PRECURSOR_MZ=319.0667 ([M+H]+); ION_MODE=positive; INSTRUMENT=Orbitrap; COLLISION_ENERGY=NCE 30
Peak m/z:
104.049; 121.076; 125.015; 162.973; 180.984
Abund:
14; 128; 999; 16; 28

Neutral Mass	318.0594
Formula	C16H15ClN2OS
Fragments	125.015 C7H6Cl+, 121.076 C7H9N2+
Groups	amide, thioether, benzene ring, aryl chloride
Smiles	O=C(CSCc1ccc(Cl)cc1)NN=Cc1ccccc1
